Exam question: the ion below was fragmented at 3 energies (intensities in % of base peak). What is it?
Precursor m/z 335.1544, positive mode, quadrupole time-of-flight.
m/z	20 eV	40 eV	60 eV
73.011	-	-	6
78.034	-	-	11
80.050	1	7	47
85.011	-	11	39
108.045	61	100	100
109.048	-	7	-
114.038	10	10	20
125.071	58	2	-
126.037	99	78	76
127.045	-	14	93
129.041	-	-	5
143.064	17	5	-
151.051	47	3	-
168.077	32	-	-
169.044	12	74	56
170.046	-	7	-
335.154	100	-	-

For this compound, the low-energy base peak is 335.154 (C16H23N4O2S+) and the high-energy base peak is 108.045 (C6H6NO+).
Identify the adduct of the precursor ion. [M+H]+. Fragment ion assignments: 169.044 C7H9N2OS+; 168.077 C7H10N3O2+; 151.051 C7H7N2O2+; 143.064 C6H11N2S+; 127.045 C6H9NS+; 126.037 C6H8NS+; 125.071 C6H9N2O+; 114.038 C5H8NS+. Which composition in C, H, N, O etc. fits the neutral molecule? C16H22N4O2S. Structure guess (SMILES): CCCOc1ncccc1CNC(=O)NCc1sc(C)nc1C.
